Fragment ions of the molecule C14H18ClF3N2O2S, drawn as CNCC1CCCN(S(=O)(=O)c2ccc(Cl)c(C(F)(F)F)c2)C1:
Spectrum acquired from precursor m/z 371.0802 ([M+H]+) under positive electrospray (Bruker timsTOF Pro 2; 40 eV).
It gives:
major (> 30 %): 242.950, 285.992. moderate (5–30 %): 82.065, 96.081, 97.089, 178.988, 206.994, 340.039, 371.082. minor (≤ 5 %): 271.976.
CCS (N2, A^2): 180.5
